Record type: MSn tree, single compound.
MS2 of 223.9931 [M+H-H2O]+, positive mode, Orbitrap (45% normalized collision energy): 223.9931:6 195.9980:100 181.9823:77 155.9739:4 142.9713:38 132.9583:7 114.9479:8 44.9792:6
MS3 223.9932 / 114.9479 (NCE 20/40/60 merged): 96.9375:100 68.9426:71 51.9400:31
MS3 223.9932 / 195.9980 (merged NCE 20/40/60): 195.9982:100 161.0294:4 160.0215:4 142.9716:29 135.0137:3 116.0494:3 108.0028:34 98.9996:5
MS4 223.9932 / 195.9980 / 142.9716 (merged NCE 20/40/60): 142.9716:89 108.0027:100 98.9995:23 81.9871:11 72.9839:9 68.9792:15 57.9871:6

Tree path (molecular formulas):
C10H7ClNOS+, minus CO gives C9H7ClNS+, minus C3H3N gives C6H4ClS+
Molecular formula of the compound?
C10H8ClNO2S
Top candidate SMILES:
c1cc(Cl)cc2nc(CCC(=O)O)sc12
